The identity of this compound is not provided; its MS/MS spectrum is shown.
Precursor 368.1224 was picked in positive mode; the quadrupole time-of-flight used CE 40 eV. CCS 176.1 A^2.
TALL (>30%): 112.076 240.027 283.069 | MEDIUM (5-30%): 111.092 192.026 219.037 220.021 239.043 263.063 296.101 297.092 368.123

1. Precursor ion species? [M+H]+
2. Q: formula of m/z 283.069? C13H10F3N2O2+
3. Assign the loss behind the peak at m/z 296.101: C3H4O2
4. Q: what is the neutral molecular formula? C17H16F3N3O3
5. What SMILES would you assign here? CN1CCN(C(=O)c2cc3cccc(C(F)(F)F)c3[nH]c2=O)CCC1=O
